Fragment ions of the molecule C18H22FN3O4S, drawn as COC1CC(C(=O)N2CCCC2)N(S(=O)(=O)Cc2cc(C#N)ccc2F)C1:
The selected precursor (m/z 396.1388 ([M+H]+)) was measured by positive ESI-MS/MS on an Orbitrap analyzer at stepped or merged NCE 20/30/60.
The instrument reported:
m/e	Int. (%)
134.0399	100
233.1087	56
201.0824	18
396.1389	17
98.0599	13
197.1286	7
245.0957	6
68.0493	6
72.0807	5
213.0694	5
297.0708	4
107.0289	4
100.0756	3
55.0540	3
70.0649	2
